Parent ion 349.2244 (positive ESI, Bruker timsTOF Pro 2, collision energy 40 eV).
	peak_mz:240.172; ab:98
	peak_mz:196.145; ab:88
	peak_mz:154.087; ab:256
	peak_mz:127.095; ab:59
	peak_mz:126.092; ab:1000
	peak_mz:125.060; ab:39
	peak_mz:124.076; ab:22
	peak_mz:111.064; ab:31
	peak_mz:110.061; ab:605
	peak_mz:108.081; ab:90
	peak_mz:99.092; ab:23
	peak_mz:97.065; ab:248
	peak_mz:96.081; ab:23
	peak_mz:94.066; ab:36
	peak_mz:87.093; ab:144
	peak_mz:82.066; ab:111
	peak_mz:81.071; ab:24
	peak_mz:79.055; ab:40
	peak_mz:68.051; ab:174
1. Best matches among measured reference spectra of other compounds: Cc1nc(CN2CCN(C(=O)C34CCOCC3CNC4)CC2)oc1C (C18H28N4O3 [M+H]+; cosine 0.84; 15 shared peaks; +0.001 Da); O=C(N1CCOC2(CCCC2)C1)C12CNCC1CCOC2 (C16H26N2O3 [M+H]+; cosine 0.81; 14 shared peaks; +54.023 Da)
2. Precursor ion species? [M+H]+
3. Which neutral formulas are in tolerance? C11H28N10OS (+0.9 ppm), C17H33ClN2O3 (-2.4 ppm), C18H28N4O3 (+2.8 ppm), C16H25FN8 (-4.3 ppm), C13H26F2N8O (-7.6 ppm); 21 CHNOPSFCl formulas within 10 ppm
4. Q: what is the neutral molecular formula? C18H28N4O3
5. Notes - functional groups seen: amide; secondary amine; tertiary amine; piperazine; pyrrolidine
6. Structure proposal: Cc1noc(C)c1CN1CCN(C(=O)C23CCOCC2CNC3)CC1
